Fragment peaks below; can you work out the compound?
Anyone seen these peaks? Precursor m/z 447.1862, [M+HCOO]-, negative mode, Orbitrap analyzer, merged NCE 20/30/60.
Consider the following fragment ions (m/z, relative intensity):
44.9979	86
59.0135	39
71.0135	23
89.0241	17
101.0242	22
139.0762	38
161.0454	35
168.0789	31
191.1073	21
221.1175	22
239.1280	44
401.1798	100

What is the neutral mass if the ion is [M+HCOO]-? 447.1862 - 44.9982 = 402.1880 Da.
Even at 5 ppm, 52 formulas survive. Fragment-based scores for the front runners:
C18H25F3N4O3 +0.3 ppm, 100%
C16H22N10O3 +0.9 ppm, 100%
C20H31FO5S +0.9 ppm, 100%
C19H30O9 -2.5 ppm, 100%
C23H30O4S +3.8 ppm, 100%
Candidate C19H30O9 preferred (-2.5 ppm, RDBE 5); candidates such as C16H22N10O3 achieve the same coverage only with more heteroatom kinds.
Can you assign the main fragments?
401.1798 C19H29O9-, loss of formic acid from the adduct (CH2O2)
239.1280 C13H19O4-, loss of C7H12O7
168.0789 C9H12O3-, loss of C11H19O8
161.0454 C6H9O5-, loss of C14H22O6
139.0762 C8H11O2-, loss of C12H20O9
101.0242 C4H5O3-, loss of C16H26O8
71.0135 C3H3O2-, loss of C17H28O9
59.0135 C2H3O2-, loss of C18H28O9; acetate or sugar cross-ring ion
44.9979 CHO2-, loss of C19H30O9
Conclusion: Spionoside B, C19H30O9, CC(C=CC1(O)C2(C)COC1(C)CC(=O)C2)OC1OC(CO)C(O)C(O)C1O.
Stereochemical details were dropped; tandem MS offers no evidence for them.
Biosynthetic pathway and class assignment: Terpenoids; Apocarotenoids
